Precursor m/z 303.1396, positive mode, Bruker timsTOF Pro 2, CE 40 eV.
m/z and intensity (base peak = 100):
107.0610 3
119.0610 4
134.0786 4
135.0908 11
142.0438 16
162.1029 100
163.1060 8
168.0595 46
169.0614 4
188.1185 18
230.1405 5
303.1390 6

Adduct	[M+H]+
Neutral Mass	302.1314
Precursor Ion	C14H19N6S+
Fragments	188.1185 C11H14N3+; 168.0595 C7H10N3S+; 162.1029 C9H12N3+
Formula	C14H18N6S
Rdbe	9
Groups	aniline nitrogen; piperazine; pyrimidine
Name	1-{5H,6H,7H-cyclopenta[d]pyrimidin-4-yl}-4-(5-methyl-1,3,4-thiadiazol-2-yl)piperazine
Smiles	Cc1nnc(N2CCN(c3ncnc4c3CCC4)CC2)s1
